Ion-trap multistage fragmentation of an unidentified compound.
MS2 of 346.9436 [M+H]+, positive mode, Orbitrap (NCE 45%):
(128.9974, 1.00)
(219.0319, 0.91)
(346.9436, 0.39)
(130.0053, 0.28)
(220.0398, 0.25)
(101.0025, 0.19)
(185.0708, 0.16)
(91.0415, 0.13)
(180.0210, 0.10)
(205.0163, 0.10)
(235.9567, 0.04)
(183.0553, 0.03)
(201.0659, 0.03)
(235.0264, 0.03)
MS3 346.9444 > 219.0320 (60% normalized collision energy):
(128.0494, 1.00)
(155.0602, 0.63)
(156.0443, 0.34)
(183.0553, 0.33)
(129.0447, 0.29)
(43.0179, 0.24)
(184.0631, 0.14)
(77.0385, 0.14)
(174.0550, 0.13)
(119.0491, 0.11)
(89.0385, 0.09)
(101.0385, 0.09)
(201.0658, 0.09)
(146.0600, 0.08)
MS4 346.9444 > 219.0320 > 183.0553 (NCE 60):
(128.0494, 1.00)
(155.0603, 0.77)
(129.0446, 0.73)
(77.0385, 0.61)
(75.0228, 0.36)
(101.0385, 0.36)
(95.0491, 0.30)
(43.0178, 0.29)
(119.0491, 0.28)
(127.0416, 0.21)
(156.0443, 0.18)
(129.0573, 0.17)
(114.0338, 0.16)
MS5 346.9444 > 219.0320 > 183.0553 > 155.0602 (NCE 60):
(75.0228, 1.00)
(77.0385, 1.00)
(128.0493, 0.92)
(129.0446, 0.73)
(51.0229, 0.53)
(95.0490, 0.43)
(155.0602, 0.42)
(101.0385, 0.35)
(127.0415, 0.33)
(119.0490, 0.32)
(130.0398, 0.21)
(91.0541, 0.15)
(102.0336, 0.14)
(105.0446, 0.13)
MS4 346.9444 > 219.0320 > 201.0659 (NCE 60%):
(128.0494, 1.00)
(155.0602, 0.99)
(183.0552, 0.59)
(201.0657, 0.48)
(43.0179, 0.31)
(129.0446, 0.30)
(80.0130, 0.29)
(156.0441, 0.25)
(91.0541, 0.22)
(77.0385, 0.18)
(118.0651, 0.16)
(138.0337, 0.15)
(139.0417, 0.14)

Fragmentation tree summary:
C11H9ClIN2O+ -(HI)-> C11H8ClN2O+ -(ClH)-> C11H7N2O+ -(CO)-> C10H7N2+
{"formula": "C11H8ClIN2O", "smiles": "Cc1nc(I)ccc1Oc1ccnc(Cl)c1"}
